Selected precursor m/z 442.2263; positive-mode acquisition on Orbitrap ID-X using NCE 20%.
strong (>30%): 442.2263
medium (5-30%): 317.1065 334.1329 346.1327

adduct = [M+H]+
candidate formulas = C19H36FNO7S (-1.4 ppm), C23H31N5O2S (-1.9 ppm), C17H36ClN5O4S (+3.1 ppm), C20H32FN5O3S (-4.5 ppm); 51 CHNOPSFCl formulas within 5 ppm
formula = C23H31N5O2S
precursor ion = C23H32N5O2S+
fragments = 346.1327 C16H20N5O2S+; 334.1329 C15H20N5O2S+; 317.1065 C15H17N4O2S+
rdbe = 11
smiles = c1(-c2cc(C(=O)N3CCN(C)CC3)nn2CC(=O)NCCC2=CCCCC2)cccs1
